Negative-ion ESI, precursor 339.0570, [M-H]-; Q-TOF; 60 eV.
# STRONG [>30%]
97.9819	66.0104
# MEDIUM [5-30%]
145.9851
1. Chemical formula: C11H15F3N4OS2
2. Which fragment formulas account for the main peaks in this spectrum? 145.9851 C3H4N3S2-, 97.9819 C2N3S-
3. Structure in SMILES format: CSc1nsc(NC(=O)NC2CCCC(C(F)(F)F)C2)n1
